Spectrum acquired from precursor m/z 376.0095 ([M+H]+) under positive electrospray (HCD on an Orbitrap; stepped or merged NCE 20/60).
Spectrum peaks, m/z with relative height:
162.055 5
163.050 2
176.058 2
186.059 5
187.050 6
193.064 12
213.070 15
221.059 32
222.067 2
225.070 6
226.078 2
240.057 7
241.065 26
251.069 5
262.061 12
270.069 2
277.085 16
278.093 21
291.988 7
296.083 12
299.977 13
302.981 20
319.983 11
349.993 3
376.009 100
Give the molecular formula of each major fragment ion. 319.983 C13H8BrFN3O+, 299.977 C13H7BrN3O+, 296.083 C16H11FN3O2+, 278.093 C16H12N3O2+, 277.085 C16H11N3O2+, 262.061 C15H8N3O2+, 240.057 C13H7FN3O+, 187.050 C10H7N2O2+. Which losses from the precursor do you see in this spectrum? BrH (hydrogen bromide) to 296.083. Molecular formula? C16H11BrFN3O2. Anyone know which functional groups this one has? aniline nitrogen, benzene ring, pyrimidine, aryl fluoride, aryl bromide. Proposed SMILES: Fc1c(Br)cccc1Nc1ncnc2cc3c(cc12)OCCO3.
